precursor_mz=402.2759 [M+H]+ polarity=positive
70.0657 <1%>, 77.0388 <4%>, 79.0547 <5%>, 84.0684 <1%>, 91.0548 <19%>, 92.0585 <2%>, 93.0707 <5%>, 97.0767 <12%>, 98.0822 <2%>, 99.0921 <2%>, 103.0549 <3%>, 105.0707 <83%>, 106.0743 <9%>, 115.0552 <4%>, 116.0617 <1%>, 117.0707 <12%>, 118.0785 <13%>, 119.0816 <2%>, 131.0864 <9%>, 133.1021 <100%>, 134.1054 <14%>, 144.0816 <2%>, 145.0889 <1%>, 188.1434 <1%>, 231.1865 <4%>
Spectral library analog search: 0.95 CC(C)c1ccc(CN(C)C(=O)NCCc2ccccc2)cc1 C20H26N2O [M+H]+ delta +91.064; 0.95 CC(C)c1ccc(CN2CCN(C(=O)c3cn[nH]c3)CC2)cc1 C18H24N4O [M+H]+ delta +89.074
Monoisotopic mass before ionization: 401.2678
Which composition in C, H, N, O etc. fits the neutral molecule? C23H35N3O3
Diagnostic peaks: 91.0548 = benzyl/tropylium, 77.0388 = phenyl
Which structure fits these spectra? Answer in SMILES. c1cc(C(C)C)ccc1CN1CCN(CC(=O)N2CCC(C(=O)OC)CC2)CC1
Which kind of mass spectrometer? Bruker timsTOF Pro 2
Collision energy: 60 eV
CCS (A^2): 206.4
